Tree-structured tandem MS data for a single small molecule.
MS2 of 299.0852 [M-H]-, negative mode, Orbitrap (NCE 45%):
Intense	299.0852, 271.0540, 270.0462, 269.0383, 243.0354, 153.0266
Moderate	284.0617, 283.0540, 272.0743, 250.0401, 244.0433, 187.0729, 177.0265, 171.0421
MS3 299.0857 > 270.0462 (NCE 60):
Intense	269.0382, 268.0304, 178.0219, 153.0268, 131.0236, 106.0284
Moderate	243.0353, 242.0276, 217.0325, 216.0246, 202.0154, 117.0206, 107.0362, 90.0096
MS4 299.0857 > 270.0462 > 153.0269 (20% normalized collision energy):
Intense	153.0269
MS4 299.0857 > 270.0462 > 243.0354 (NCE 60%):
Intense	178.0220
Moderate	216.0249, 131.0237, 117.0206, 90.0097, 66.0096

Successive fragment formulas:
C14H9F2N6- -(C2H5)-> C12H4F2N6- -(CHN)-> C11H3F2N5-
Based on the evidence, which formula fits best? C14H10F2N6
Compound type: Organoheterocyclic compounds > Imidazopyrimidines > Purines and purine derivatives
Proposed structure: CCn1cnc2c(Nc3cc(F)cc(F)c3)nc(C#N)nc21
What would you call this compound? Cruzain-IN-1
